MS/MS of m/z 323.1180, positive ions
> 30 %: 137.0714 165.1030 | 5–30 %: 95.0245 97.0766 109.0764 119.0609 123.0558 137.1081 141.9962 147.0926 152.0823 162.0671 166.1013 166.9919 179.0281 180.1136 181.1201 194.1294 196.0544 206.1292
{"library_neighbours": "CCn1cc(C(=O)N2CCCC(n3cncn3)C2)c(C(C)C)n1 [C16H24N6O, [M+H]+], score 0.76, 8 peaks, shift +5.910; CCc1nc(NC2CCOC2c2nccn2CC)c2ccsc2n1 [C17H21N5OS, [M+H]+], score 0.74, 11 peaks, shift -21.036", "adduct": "[M+H]+", "formula": "C14H18N4O3S", "fragments": "165.1030 C9H13N2O+, 137.0714 C7H9N2O+, 123.0558 C6H7N2O+", "rdbe": "8", "groups": "carboxylic acid, amide, pyrazole, thiazole", "smiles": "CCn1cc(C(=O)NCc2nc(C(=O)O)cs2)c(C(C)C)n1", "instrument": "Bruker timsTOF Pro 2", "collision_energy": "40 eV", "ccs": "174.9"}
